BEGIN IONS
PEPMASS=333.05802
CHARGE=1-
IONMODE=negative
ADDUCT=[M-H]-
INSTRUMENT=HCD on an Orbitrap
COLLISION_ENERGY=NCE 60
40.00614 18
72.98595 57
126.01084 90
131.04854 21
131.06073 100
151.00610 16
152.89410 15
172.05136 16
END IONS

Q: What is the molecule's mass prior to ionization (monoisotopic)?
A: 334.0655
Q: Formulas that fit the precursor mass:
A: C15H15ClN4OS (-0.6 ppm), C12H13ClF2N4O3 (+2.6 ppm), C12H10N6O6 (-2.7 ppm), C8H12ClFN10S (+4.0 ppm); 52 CHNOPSFCl formulas within 5 ppm
Q: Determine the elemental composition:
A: C15H15ClN4OS
Q: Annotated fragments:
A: 151.00610 C7H4ClN2-; 131.04854 C7H5N3-; 72.98595 CHN2S-; 40.00614 CN2-
Q: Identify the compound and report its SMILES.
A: Cc1ccc(NC(=S)NNC(=O)Nc2ccc(Cl)cc2)cc1
